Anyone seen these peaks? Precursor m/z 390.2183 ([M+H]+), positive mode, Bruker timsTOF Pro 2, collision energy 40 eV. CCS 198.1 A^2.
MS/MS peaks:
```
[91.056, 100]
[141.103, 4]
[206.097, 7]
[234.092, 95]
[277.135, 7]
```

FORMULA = C24H27N3O2
SMILES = C1(C)(C)CN(C(C)=O)CCN1C(=O)c1cn(Cc2ccccc2)c2ccccc12
